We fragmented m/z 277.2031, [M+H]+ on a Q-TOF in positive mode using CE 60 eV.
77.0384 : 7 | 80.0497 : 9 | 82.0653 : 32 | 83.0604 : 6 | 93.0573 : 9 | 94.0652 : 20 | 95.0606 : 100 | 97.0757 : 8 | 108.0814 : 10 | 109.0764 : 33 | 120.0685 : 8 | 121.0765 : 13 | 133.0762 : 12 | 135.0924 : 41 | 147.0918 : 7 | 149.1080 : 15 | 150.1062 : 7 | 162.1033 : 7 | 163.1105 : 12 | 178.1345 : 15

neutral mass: 276.1950
formula: C15H24N4O
fragments: 178.1345 C10H16N3+, 149.1080 C9H13N2+, 135.0924 C8H11N2+, 121.0765 C7H9N2+, 109.0764 C6H9N2+, 95.0606 C5H7N2+, 94.0652 C6H8N+, 82.0653 C5H8N+
smiles: Cc1cc(C2CCCN(CC(=O)NCC3CC3)C2)n[nH]1
